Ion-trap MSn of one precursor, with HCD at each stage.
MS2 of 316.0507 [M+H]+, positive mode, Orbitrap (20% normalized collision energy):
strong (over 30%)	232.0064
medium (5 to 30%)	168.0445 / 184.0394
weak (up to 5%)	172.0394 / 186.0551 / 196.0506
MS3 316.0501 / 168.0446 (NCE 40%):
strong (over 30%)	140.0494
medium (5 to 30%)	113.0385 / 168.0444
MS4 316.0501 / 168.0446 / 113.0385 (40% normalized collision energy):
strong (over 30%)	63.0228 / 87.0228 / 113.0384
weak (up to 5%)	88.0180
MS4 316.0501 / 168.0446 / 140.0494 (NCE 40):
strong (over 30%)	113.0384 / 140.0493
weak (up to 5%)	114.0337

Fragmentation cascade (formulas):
C13H10N5O3S+, minus C2H4N4O2S gives C11H6NO+, minus C2HNO gives C9H5+
C13H10N5O3S+, minus C2H4N4O2S gives C11H6NO+, minus CO gives C10H6N+
Assigned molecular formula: C13H9N5O3S. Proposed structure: O=C1Nc2ccc(S(=O)(=O)Nc3ncn[nH]3)c3cccc1c23. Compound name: 2-oxo-N-(1H-1,2,4-triazol-5-yl)-1,2-dihydrobenzo[cd]indole-6-sulfonamide.
